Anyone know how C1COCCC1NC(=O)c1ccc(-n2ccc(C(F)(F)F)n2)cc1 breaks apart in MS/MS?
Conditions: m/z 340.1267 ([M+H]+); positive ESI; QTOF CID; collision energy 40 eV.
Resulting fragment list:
mz,intensity
116.050,3
184.037,2
191.043,9
211.048,23
239.044,100
CCS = 258.8
